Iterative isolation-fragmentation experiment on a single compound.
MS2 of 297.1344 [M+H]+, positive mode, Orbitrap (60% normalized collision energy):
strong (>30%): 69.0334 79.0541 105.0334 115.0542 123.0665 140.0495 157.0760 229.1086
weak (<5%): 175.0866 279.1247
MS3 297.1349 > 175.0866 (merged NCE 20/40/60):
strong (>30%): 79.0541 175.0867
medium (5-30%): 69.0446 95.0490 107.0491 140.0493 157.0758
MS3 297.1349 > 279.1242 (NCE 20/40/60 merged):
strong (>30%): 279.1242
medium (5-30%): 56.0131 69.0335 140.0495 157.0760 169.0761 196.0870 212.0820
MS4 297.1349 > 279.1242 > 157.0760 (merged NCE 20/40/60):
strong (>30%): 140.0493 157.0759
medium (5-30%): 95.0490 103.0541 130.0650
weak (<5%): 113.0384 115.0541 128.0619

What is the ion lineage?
C16H17N4O2+ -(C6H6N2O)-> C10H11N2O+
C16H17N4O2+ -(H2O)-> C16H15N4O+ -(C6H6N2O)-> C10H9N2+
Formula	C16H16N4O2
Smiles	OC(c1ccccc1)c1cnn(Cc2noc(C3CC3)n2)c1
